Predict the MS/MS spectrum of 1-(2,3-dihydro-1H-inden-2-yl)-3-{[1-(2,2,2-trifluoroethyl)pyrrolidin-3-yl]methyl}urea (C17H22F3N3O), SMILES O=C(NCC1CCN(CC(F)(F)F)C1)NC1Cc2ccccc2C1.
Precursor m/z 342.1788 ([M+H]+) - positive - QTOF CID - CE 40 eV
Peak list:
Mass|Abundance
209.090|480
183.111|107
166.084|999
164.069|606
138.053|99
134.097|36
117.070|260
115.055|31
112.037|51
110.022|50
CCS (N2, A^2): 179.6
